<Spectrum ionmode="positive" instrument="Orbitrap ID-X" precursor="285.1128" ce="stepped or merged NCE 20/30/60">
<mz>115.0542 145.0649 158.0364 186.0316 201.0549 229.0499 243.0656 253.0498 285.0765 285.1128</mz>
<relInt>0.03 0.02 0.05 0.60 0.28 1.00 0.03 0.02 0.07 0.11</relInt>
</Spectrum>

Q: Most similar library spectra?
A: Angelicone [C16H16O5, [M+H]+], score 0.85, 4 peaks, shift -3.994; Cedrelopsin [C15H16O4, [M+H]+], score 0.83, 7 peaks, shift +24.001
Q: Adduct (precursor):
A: [M+H]+
Q: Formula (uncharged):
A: C17H16O4
Q: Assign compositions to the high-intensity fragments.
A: 229.0499 C13H9O4+; 201.0549 C12H9O3+; 186.0316 C11H6O3+; 158.0364 C10H6O2+
Q: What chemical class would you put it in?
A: Phenylpropanoids and polyketides > Coumarins and derivatives > Furanocoumarins
Q: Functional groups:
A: methoxy, benzene ring, furan, prenyl
Q: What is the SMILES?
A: COc1c2ccoc2c(CC=C(C)C)c2oc(=O)ccc12
Q: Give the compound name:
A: Swietenocoumarin B
Q: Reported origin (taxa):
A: Dorstenia gigas, Chloroxylon faho
